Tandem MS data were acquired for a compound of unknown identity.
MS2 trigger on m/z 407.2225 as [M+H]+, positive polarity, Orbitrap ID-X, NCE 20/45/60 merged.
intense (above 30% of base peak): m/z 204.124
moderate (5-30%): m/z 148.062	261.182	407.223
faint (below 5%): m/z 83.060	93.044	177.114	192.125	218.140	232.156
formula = C19H30N6O2S
smiles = CN(C1CN(c2ccc3nnc(C(C)(C)C)n3n2)C1)S(=O)(=O)C1CCCCC1
